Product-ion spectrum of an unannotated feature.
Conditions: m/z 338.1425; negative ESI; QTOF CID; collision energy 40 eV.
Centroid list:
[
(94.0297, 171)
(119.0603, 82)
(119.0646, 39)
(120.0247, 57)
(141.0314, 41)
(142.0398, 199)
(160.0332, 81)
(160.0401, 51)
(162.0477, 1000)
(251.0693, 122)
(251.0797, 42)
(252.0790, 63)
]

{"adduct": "[M-H]-", "formula": "C18H18FN5O", "smiles": "Fc1cccc2c(NCc3cccnc3N3CCOCC3)ncnc12"}
